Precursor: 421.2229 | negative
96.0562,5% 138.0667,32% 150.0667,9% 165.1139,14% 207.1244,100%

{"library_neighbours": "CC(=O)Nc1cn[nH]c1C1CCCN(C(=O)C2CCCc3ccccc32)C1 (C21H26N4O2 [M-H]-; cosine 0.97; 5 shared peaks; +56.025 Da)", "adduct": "[M-H]-", "neutral_mass": "422.2318", "formula": "C24H30N4O3", "smiles": "CC(=O)Nc1cn[nH]c1C1CCCN(C(=O)Cc2coc3cc(C)c(C(C)C)cc23)C1", "instrument": "Orbitrap ID-X", "collision_energy": "NCE 60"}
